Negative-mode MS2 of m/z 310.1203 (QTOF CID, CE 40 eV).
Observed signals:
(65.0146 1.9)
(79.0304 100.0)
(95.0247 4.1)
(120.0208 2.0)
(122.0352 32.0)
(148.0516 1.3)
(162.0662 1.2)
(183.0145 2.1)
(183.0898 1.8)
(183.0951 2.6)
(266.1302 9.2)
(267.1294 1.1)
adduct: [M-H]-
formula: C17H17N3O3
name: 5-[(2-methyl-3-phenylcyclobutyl)carbamoyl]pyrazine-2-carboxylic acid
smiles: CC1C(NC(=O)c2cnc(C(=O)O)cn2)CC1c1ccccc1
